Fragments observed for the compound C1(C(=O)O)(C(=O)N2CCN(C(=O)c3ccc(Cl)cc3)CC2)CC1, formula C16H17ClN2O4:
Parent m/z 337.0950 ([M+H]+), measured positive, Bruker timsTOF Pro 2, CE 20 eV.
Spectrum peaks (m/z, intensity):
high (> 30 %):
138.995 [C7H4ClO+] 181.098 [C9H13N2O2+] 337.096 [C16H18ClN2O4+]
mid (5–30 %):
136.076 [C8H10NO+] 153.103 [C8H13N2O+] 163.087 [C9H11N2O+] 225.080 [C11H14ClN2O+] 319.085 [C16H16ClN2O3+]
low (≤ 5 %):
111.000 [C6H4Cl+] 113.023 [C5H5O3+] 152.071 [C8H10NO2+]
